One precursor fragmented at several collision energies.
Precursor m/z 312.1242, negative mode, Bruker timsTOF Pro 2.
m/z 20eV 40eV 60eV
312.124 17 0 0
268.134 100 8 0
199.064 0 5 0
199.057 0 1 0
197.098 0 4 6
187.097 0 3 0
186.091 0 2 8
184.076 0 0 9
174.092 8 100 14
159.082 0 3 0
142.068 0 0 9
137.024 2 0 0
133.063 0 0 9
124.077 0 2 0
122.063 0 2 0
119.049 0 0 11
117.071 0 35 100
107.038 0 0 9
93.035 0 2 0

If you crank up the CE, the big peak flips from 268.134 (C17H18NO2-) to 117.071 (C9H9-).
1. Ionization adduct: [M-H]-
2. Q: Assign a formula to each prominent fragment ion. 268.134 C17H18NO2-, 174.092 C11H12NO-, 119.049 C8H7O-, 117.071 C9H9-
3. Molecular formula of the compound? C18H19NO4
4. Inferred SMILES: Cc1oc(CN(C)C(=O)c2ccc3c(c2)CCC3)cc1C(=O)O
